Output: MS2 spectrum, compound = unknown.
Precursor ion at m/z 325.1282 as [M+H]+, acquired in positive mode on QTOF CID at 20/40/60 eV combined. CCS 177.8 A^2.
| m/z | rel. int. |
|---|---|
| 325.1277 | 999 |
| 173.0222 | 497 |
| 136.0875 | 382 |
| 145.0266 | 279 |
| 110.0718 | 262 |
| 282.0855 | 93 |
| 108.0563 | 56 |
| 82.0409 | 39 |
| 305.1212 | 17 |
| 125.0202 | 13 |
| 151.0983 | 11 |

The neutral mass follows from [M+H]+ as 325.1282 - 1.0073 = 324.1209 Da.
Tolerance 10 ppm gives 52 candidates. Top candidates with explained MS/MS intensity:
C12H16F4N4O2 0.0 ppm, 100%
C10H13FN10O2 +0.7 ppm, 100%
C13H20F3N2O2P -1.6 ppm, 100%
C15H15F3N4O +3.5 ppm, 100%
NOTE: C15H15F3N4O and C12H16F4N4O2 tie on coverage -> reporting C15H15F3N4O (+3.5 ppm, RDBE 9)
Consistent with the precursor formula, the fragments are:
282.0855 C13H11F3N3O+, loss of C2H5N
173.0222 C8H4F3O+, loss of C7H12N4
145.0266 C7H4F3+, loss of C8H12N4O
110.0718 C5H8N3+, loss of C10H8F3NO
Fragment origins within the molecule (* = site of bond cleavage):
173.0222 *C(=O)c1ccc(C(F)F)c(F)c1
145.0266 *c1ccc(C(F)F)c(F)c1
110.0718 *c1nnc2n1CCC2
Note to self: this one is CC(NC(=O)c1ccc(C(F)F)c(F)c1)c1nnc2n1CCC2, C15H15F3N4O.
